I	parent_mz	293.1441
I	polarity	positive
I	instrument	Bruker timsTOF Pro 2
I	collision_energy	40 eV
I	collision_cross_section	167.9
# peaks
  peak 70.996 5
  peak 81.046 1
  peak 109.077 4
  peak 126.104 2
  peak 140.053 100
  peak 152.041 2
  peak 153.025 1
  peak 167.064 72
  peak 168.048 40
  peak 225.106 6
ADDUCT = [M+H]+
FORMULA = C14H20N4OS
SMILES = CC(Cn1cccn1)NC(=O)Cc1csc(C(C)C)n1
